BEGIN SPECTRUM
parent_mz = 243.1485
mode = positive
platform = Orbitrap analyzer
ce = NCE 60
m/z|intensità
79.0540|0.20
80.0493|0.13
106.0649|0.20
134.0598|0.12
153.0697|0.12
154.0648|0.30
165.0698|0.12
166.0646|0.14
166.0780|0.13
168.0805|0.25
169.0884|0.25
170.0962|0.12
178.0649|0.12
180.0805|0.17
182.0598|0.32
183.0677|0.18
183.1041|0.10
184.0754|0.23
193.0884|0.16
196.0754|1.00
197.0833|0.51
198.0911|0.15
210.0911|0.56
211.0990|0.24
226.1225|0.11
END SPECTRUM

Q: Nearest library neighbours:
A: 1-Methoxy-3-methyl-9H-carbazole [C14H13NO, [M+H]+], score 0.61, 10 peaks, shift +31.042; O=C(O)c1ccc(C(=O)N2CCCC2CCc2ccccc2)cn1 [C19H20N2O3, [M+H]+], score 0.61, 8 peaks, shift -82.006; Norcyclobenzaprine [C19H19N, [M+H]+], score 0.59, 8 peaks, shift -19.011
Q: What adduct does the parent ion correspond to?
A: [M+H]+
Q: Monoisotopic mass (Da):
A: 242.1419
Q: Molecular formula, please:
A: C15H18N2O
Q: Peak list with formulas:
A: 210.0911 C14H12NO+; 197.0833 C13H11NO+; 196.0754 C13H10NO+; 182.0598 C12H8NO+; 154.0648 C11H8N+
Q: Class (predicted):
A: Quinolines and derivatives / Quinolones and derivatives
Q: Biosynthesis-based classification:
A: Alkaloids / Pseudoalkaloids / Terpenoid alkaloids
Q: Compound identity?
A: Huperzine A
Q: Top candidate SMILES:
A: CC=C1C2C=C(C)CC1(N)c1ccc(=O)[nH]c1C2
